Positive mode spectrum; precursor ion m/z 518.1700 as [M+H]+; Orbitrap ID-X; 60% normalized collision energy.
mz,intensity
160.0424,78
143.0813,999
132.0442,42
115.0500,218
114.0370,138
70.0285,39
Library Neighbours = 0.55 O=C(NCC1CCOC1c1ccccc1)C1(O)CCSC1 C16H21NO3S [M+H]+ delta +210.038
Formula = C23H27N5O7S
Precursor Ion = C23H28N5O7S+
Class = Carboxylic acids and derivatives / Amino acids, peptides, and analogues
Smiles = N1(CC)CCN(C(=O)NC(C(=O)NC2C(=O)N3C2SC(C)(C)C3C(=O)O)c2ccccc2)C(=O)C1=O
Name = piperacillin
